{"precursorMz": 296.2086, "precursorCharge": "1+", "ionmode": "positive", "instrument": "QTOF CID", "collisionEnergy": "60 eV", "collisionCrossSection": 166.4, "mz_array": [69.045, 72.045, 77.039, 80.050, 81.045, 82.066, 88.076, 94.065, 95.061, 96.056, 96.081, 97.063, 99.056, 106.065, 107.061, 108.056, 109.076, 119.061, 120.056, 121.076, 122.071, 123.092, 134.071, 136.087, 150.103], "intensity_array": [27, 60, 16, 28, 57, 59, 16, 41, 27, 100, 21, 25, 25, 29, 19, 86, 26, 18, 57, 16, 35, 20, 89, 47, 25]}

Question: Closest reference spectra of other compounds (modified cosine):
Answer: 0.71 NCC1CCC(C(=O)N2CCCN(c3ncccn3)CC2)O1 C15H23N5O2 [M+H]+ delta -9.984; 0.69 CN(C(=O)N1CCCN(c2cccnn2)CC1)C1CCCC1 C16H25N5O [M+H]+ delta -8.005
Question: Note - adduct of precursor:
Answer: [M+H]+
Question: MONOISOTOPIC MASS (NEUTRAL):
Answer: 295.2008
Question: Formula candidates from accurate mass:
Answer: C14H25N5O2 (+1.7 ppm), C11H26FN5O3 (-2.2 ppm), C13H29NO6 (+6.2 ppm), C11H29N5O2S (-9.7 ppm); 8 CHNOPSFCl formulas within 10 ppm
Question: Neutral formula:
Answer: C14H25N5O2
Question: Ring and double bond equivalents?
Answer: 5
Question: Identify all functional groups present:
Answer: amide, tertiary amine, morpholine, pyrazole
Question: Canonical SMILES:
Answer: CNC(=O)Cn1cc(NCC(C)(C)N2CCOCC2)cn1
Question: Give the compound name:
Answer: N-methyl-2-(4-{[2-methyl-2-(morpholin-4-yl)propyl]amino}-1H-pyrazol-1-yl)acetamide
